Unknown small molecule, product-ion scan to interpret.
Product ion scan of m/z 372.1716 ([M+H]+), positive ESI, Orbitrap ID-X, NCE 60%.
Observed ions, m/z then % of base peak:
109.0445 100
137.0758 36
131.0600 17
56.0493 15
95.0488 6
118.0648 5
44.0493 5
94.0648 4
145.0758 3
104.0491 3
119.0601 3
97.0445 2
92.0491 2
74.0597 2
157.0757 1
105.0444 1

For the [M+H]+ case the neutral comes to 372.1716 - 1.0073 = 371.1643 Da.
My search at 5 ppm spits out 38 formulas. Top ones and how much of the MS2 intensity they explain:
C20H22FN3O3 -0.5 ppm, 100%
C15H23ClFN7O +1.8 ppm, 100%
C17H23F2N3O4 -3.6 ppm, 100%
C13H19F2N9O2 +3.6 ppm, 100%
Explained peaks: C20H22FN3O3 ties C17H23F2N3O4. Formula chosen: C20H22FN3O3 (-0.5 ppm, RDBE 11).
Formulas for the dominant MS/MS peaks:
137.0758 C9H10F+, loss of C11H13N3O3
131.0600 C8H7N2+, loss of C12H16FNO3
118.0648 C8H8N+, loss of C12H15FN2O3
109.0445 C7H6F+, loss of C13H17N3O3; fluorobenzyl
95.0488 C6H7O+, loss of C14H16FN3O2
56.0493 C3H6N+, loss of C17H17FN2O3
44.0493 C2H6N+, loss of C18H17FN2O3
Product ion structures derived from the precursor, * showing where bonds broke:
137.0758 *C(C)(C)c1cccc(F)c1
56.0493 *NC(*)(C)C
Match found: C20H22FN3O3 / CC(C)(NCC(O)Cn1c(-c2ccccc2)noc1=O)c1cccc(F)c1
